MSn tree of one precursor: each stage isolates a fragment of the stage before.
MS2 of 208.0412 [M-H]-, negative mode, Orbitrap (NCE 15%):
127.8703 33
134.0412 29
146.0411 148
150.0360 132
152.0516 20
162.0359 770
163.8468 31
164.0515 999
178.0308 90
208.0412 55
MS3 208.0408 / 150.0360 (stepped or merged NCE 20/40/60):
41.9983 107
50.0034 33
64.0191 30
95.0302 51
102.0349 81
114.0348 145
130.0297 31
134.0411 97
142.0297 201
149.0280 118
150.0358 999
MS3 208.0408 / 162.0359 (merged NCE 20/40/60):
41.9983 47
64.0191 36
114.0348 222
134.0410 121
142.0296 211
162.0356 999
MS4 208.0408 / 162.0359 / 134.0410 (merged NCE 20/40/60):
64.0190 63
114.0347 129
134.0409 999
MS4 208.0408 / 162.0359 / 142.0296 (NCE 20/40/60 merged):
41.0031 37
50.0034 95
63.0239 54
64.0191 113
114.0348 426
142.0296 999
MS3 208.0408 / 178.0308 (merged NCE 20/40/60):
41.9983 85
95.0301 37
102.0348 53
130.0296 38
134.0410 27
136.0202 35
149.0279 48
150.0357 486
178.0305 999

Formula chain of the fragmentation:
C10H7FNO3-, minus C2H2O2 gives C8H5FNO-
C10H7FNO3-, minus CH2O2 gives C9H5FNO-, minus CO gives C8H5FN-
C10H7FNO3-, minus CH2O2 gives C9H5FNO-, minus FH gives C9H4NO-
C10H7FNO3-, minus CH2O gives C9H5FNO2-
- Chemical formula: C10H8FNO3
- Predicted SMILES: O=C1CC(C(=O)O)c2ccc(F)cc2N1
